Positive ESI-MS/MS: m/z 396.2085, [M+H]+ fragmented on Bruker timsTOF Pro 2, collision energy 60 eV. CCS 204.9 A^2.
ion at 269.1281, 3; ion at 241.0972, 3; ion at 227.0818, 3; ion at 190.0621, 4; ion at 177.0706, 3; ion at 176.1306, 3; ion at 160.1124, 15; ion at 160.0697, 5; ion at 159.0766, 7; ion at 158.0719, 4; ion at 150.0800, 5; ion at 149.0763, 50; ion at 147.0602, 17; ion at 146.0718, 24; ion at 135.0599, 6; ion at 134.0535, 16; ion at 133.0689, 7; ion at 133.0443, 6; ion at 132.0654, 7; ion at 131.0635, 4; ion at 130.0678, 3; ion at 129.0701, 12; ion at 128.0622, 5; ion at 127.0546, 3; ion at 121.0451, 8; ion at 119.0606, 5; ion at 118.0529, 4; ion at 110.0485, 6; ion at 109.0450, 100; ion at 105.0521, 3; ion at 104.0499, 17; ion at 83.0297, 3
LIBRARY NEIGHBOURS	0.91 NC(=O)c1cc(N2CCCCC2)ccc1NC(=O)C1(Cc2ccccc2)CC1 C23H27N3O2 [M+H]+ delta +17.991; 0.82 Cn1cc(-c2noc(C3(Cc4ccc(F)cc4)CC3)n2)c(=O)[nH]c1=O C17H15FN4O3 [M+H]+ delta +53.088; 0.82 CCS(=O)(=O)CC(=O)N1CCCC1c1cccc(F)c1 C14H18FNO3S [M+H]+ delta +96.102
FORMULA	C23H26FN3O2
SMILES	NC(=O)c1cc(N2CCCCC2)ccc1NC(=O)C1(Cc2ccccc2F)CC1
